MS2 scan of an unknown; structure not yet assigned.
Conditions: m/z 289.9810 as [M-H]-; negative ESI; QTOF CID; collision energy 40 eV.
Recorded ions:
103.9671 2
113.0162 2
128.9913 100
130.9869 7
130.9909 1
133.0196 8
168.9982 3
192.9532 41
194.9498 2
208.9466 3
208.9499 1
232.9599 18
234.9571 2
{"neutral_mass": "290.9881", "fragments": "192.9532 C6H3ClFO2S-; 128.9913 C6H3ClF-", "formula": "C9H7ClFN3O3S", "rdbe": "7", "smiles": "Cc1nonc1NS(=O)(=O)c1ccc(F)cc1Cl", "name": "2-chloro-4-fluoro-N-(4-methyl-1,2,5-oxadiazol-3-yl)benzene-1-sulfonamide"}
